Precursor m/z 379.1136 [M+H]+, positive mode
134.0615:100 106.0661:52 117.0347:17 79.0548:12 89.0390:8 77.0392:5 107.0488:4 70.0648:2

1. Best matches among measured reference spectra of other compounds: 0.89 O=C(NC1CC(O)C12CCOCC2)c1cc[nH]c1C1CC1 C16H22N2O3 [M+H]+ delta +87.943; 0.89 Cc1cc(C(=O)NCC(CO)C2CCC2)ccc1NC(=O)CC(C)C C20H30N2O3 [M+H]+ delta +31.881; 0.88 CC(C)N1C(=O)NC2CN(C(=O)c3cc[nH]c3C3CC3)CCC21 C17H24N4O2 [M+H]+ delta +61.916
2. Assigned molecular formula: C18H19FN2O4S
3. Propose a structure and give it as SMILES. Cc1cc(C(N)=O)cc(S(=O)(=O)N2CCC(Oc3ccccc3F)C2)c1
4. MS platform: Bruker timsTOF Pro 2
5. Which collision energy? 40 eV
6. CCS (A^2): 182.3
